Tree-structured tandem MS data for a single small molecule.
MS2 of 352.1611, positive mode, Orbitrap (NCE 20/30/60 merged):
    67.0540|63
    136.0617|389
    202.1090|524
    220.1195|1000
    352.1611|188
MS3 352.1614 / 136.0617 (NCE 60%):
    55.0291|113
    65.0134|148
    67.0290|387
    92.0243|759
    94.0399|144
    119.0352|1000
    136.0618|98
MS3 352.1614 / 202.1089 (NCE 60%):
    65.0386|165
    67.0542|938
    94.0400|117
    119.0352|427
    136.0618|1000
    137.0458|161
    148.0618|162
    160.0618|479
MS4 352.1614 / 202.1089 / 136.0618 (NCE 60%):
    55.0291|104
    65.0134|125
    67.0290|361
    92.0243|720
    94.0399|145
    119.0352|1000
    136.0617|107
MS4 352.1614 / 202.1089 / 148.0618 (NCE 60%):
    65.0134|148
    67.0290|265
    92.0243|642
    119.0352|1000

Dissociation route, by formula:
C15H22N5O5+, minus C10H16O5 gives C5H6N5+
C15H22N5O5+, minus C5H10O5 gives C10H12N5+, minus C5H6 gives C5H6N5+
C15H22N5O5+, minus C5H10O5 gives C10H12N5+, minus C4H6 gives C6H6N5+
Which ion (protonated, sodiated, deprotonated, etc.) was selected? [M+H]+
MolecularFormula: C15H21N5O5
Molecule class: Nucleosides, nucleotides, and analogues / Purine nucleosides
Structure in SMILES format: OCC1OC(n2cnc3c(NC4CCCC4O)ncnc32)C(O)C1O
Identify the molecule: N-2-Hydroxycyclopentyladenosine
